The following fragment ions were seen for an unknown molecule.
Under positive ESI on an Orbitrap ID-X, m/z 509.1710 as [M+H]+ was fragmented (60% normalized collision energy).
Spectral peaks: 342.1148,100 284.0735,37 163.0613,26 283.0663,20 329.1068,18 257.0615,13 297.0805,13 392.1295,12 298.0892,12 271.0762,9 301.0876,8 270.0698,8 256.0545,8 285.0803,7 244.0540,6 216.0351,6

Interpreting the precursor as [M+H]+ gives M = 509.1710 - 1.0073, i.e. 508.1637 Da.
There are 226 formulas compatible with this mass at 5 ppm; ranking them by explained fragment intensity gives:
C18H31Cl2N8O3P +0.7 ppm, 100%
C23H24N8O4S -0.8 ppm, 100%
C19H28F3N6O3PS +0.8 ppm, 96%
C15H28N10O6S2 +0.5 ppm, 86%
Tie-break: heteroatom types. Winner C23H24N8O4S (-0.8 ppm, RDBE 16); runner-up C18H31Cl2N8O3P needs more element kinds.
Sub-formulas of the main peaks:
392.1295 C19H18N7OS+, loss of C4H7NO3
329.1068 C16H17N4O2S+, loss of C7H8N4O2
297.0805 C15H13N4OS+, loss of C8H12N4O3
271.0762 C12H11N6S+, loss of C11H14N2O4
163.0613 C7H7N4O+, loss of C16H18N4O3S
Class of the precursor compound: Organoheterocyclic compounds > Diazines > Pyrimidines and pyrimidine derivatives
The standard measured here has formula C23H24N8O4S and structure COc1ccc(-c2nc(N3CCOCC3)c3sc(CN(C)c4ncc(C(=O)NO)cn4)cc3n2)cn1.
